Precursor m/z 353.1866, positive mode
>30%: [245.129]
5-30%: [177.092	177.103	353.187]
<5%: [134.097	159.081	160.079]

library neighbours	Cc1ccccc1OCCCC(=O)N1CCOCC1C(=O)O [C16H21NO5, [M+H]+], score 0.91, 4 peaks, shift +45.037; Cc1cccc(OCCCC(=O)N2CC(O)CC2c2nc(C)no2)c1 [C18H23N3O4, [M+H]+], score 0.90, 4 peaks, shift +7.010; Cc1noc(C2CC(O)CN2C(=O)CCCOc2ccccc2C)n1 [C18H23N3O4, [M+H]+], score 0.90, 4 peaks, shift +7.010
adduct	[M+H]+
neutral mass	352.1787
formula	C21H24N2O3
groups	amide, benzene ring
smiles	C1Cc2c(C(N)=O)cccc2N(C(=O)CCCOc2ccc(C)cc2)C1
instrument	Bruker timsTOF Pro 2
collision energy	20 eV
ccs	193.2
